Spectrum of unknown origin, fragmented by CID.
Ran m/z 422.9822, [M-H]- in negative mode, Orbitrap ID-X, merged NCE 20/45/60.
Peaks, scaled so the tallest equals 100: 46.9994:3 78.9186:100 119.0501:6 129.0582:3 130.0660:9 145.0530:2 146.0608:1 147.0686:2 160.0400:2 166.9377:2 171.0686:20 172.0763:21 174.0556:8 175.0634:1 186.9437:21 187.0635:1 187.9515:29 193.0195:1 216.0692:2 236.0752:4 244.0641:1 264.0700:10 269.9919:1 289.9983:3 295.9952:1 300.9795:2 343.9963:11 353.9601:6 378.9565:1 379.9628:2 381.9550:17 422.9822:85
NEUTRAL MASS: 423.9893
FORMULA: C17H14BrFN2O3S
RDBE: 11
GROUPS: aniline nitrogen, sulfonamide, benzene ring, aryl fluoride, aryl bromide
SMILES: c1cc(S(=O)(=O)Nc2ccc(Br)cc2F)ccc1-c1c(C)noc1C
NAME: N-(4-BROMO-2-FLUOROPHENYL)-4-(3,5-DIMETHYL-1,2-OXAZOL-4-YL)BENZENE-1-SULFONAMIDE
